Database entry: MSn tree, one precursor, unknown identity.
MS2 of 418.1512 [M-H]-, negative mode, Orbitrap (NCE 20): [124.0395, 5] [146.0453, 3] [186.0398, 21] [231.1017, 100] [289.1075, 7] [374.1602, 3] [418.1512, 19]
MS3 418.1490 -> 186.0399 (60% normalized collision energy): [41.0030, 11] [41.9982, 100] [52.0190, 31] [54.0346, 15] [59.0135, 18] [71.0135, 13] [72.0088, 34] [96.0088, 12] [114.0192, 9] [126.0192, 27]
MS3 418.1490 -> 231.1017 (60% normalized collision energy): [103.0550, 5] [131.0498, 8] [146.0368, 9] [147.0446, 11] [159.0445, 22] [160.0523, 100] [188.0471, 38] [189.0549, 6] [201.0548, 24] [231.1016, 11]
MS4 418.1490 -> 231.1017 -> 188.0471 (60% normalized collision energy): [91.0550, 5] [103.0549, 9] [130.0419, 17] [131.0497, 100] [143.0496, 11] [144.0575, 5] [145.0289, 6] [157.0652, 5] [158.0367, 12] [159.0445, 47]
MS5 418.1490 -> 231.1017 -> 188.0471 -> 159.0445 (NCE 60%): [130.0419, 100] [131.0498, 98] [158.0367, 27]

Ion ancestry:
C21H24NO8- -(C14H16O3)-> C7H8NO5-
C21H24NO8- -(C7H9NO5)-> C14H15O3- -(C3H7)-> C11H8O3- -(CHO)-> C10H7O2-
Composition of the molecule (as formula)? C21H25NO8
Identify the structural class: Carboxylic acids and derivatives / Amino acids, peptides, and analogues
What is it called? EiM07-16978
Canonical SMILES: CCCCc1cc(=O)oc2c(C)c(OCC(=O)NC(CCC(=O)O)C(=O)O)ccc12
